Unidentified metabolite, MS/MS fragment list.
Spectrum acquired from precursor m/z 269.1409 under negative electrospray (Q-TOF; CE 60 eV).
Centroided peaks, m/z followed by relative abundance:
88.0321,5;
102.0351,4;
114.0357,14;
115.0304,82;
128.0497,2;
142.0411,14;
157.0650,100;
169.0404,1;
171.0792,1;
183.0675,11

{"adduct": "[M-H]-", "formula": "C15H18N4O", "groups": "amide; benzene ring", "smiles": "C1(NC(=O)c2ccc(-c3nnc(C)[nH]3)cc2)CC1(C)C"}
